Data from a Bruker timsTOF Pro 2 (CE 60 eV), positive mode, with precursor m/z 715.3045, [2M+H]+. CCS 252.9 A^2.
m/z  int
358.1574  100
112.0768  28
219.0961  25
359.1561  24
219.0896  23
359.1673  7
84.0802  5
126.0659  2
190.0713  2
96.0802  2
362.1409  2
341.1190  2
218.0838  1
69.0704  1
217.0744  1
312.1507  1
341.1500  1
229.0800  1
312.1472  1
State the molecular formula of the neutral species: C19H20FN3O3
What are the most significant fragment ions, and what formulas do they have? 112.0768 C6H10NO+, 84.0802 C5H10N+
Best-matching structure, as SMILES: O=C1CCCCC(C(=O)NCc2ccnc(Oc3ccc(F)cc3)c2)N1
What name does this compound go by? N-{[2-(4-fluorophenoxy)pyridin-4-yl]methyl}-7-oxoazepane-2-carboxamide
